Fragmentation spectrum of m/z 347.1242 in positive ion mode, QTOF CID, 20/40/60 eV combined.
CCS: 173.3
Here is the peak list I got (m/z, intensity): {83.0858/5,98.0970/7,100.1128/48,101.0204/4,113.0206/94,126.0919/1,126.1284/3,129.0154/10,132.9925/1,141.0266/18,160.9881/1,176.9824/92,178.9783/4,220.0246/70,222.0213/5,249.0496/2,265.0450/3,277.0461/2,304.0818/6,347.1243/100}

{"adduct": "[M+H]+", "formula": "C15H20F2N2O3S", "smiles": "S(=O)(=O)(NC(C)C(=O)N1CCCCC1C)c1cc(F)ccc1F", "name": "2,5-difluoro-N-[1-(2-methylpiperidin-1-yl)-1-oxopropan-2-yl]benzene-1-sulfonamide"}
